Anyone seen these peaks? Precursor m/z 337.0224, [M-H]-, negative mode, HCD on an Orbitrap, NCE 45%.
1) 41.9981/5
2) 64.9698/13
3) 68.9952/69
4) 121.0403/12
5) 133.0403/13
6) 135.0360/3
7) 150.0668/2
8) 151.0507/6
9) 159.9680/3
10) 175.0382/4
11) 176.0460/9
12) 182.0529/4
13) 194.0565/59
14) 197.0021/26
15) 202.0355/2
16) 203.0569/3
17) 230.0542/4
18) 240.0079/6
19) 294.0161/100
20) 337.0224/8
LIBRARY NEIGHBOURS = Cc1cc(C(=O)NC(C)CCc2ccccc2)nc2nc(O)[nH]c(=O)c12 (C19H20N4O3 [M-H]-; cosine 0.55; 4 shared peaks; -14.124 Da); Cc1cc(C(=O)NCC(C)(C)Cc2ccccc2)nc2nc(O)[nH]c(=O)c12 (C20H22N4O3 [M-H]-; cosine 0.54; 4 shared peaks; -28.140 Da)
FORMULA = C10H9F3N4O4S
FRAGMENTS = 240.0079 C8H6N3O4S-; 176.0460 C8H6N3O2-; 68.9952 CF3-; 64.9698 HO2S-; 41.9981 CNO-
DIAGNOSTIC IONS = 41.9981 = cyanate
RDBE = 7
SMILES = Cn1c(=O)[nH]c(=O)c2cc(S(=O)(=O)NCC(F)(F)F)cnc21
